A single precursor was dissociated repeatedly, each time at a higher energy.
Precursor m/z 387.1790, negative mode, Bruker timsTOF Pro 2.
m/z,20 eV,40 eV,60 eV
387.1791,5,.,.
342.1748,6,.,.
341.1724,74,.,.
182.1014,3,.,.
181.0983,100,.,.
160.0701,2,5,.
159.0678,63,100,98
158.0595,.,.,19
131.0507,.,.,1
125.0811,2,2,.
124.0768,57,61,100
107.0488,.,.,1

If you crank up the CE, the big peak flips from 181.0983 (C9H13N2O2-) to 124.0768 (C7H10NO-).
1. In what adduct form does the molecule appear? [M+HCOO]-
2. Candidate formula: C17H22N6O2
3. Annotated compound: N-methyl-4-({[6-(1H-pyrazol-1-yl)pyridin-3-yl]carbamoyl}amino)cyclohexane-1-carboxamide
4. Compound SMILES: C1(NC(=O)Nc2ccc(-n3cccn3)nc2)CCC(C(=O)NC)CC1
